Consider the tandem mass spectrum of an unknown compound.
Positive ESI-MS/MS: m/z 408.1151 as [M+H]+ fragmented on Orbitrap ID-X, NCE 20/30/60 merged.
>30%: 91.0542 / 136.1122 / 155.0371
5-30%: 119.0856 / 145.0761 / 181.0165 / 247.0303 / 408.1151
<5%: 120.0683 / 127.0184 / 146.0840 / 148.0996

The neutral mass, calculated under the [M+H]+ assumption, is 408.1151 - 1.0073 = 407.1078 Da.
How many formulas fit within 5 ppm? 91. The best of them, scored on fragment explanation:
C12H22ClN9OS2 +0.2 ppm, 100%
C19H20Cl2FN5 -0.4 ppm, 100%
C11H22N9O2PS2 +0.7 ppm, 100%
C13H17F3N7O3P -1.1 ppm, 100%
C19H22ClN3O3S +1.9 ppm, 100%
The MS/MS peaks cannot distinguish C19H22ClN3O3S from C19H20Cl2FN5. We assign C19H22ClN3O3S (+1.9 ppm error, RDBE 10).
Key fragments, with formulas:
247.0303 C9H12ClN2O2S+, loss of C10H11NO
181.0165 C8H6ClN2O+, loss of C11H17NO2S
155.0371 C7H8ClN2+, loss of C12H15NO3S
145.0761 C9H9N2+, loss of C10H14ClNO3S
136.1122 C9H14N+, loss of C10H9ClN2O3S
119.0856 C9H11+, loss of C10H12ClN3O3S
91.0542 C7H7+, loss of C12H16ClN3O3S; benzyl/tropylium
Final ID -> O=C(NCCCc1ccccc1)Nc1ccc(Cl)c(N2CCCS2(=O)=O)c1 | C19H22ClN3O3S
